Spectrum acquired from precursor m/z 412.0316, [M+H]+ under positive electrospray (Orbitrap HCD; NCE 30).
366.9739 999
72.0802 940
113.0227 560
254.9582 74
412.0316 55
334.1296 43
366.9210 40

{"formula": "C16H18BrN3O3S", "fragments": "366.9739 C14H12BrN2O3S+; 254.9582 C9H8BrN2S+; 113.0227 C5H5O3+; 72.0802 C4H10N+", "rdbe": "9", "smiles": "CN(C)CCN(C(=O)C1=COCCO1)c1nc2ccc(Br)cc2s1"}
